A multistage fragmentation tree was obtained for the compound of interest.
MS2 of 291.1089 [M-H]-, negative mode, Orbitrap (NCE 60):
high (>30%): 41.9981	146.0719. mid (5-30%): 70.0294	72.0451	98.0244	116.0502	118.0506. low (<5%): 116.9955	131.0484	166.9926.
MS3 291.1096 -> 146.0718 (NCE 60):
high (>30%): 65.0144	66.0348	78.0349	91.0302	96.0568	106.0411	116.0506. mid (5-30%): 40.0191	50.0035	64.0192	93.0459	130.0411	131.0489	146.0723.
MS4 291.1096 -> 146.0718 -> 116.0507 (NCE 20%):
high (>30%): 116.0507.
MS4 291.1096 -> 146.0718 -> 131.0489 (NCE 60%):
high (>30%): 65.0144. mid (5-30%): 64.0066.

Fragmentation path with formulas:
C13H15N4O4- -(C5H7NO4)-> C8H8N3- -(H2N2)-> C8H6N-
C13H15N4O4- -(C5H7NO4)-> C8H8N3- -(CH3)-> C7H5N3-
Formula: C13H16N4O4
Smiles: Cc1cc2ncc(C(=O)NCC(C)(O)C(=O)O)c(C)n2n1
